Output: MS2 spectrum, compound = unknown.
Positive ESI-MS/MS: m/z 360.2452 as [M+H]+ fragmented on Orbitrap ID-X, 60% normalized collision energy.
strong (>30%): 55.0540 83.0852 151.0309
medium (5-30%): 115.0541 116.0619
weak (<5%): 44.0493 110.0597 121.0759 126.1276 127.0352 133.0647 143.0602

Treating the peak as [M+H]+ leaves a neutral of 360.2452 - 1.0073 = 359.2379 Da.
Of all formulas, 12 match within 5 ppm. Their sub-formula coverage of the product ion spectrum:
C23H34ClN -0.2 ppm, 97%
C18H31F2N3O2 -1.4 ppm, 95%
C21H30FN3O +1.8 ppm, 73%
Best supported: C23H34ClN, mass error -0.2 ppm, RDBE 7.
Main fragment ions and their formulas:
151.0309 C9H8Cl+, loss of C14H27N
116.0619 C9H8+, loss of C14H27ClN
115.0541 C9H7+, loss of C14H28ClN
83.0852 C6H11+, loss of C17H24ClN
55.0540 C4H7+, loss of C19H28ClN
What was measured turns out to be CCN(CC=Cc1ccc(C2CCCCC2)c(Cl)c1)C1CCCCC1, i.e. C23H34ClN.
